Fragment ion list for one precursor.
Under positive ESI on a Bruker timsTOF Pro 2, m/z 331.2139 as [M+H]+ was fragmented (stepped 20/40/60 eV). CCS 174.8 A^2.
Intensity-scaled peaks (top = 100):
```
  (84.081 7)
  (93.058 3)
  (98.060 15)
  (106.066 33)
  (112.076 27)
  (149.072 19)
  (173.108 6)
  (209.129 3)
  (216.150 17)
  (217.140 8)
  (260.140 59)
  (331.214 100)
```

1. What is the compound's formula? C18H26N4O2
2. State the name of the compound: N-[2-(pyridin-3-yl)ethyl]-1-(pyrrolidine-1-carbonyl)piperidine-4-carboxamide
3. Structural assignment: C1CCN(C(=O)N2CCC(C(=O)NCCc3cccnc3)CC2)C1
